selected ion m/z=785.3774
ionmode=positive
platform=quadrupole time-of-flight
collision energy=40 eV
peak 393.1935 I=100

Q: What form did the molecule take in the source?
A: [2M+H]+
Q: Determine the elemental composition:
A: C22H24N4O3
Q: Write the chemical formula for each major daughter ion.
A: 393.1935 C22H25N4O3+
Q: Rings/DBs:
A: 13
